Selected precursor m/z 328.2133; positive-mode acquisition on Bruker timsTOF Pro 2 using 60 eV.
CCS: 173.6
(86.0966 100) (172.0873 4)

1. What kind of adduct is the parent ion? [M+H]+
2. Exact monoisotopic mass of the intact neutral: 327.2059
3. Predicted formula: C18H25N5O
4. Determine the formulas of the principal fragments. 172.0873 C10H10N3+; 86.0966 C5H12N+
5. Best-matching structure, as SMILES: C1CN(C(=O)CN(CC)CC)CCN1c1nncc2ccccc12
